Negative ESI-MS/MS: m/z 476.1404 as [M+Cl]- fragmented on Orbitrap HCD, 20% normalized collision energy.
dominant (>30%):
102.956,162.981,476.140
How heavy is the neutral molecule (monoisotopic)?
441.1722
Formula:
C23H27N3O4S
Detected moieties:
amide; sulfonamide; benzene ring; piperidine
Translate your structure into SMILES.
c1cc(S(=O)(=O)N2CCCCC2)ccc1C(=O)N1c2ccccc2CC1C(=O)NCC
